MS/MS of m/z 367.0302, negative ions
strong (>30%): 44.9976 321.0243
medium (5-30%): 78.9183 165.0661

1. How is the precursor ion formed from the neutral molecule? [M+HCOO]-
2. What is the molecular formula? C14H15BrN2O2
3. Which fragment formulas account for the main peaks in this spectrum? 321.0243 C14H14BrN2O2-, 78.9183 Br-
4. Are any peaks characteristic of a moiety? 78.9183 = bromide
5. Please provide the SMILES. c1ccn(C)c1C(O)CNC(=O)c1ccccc1Br
6. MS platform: Orbitrap ID-X
7. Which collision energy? 20% (normalized)
